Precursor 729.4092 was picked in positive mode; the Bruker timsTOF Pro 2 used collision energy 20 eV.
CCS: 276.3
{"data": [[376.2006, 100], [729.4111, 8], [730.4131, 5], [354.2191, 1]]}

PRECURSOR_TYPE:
[2M+Na]+
Elemental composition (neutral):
C21H27N3O2
Assign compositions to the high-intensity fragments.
376.2006 C21H27N3NaO2+
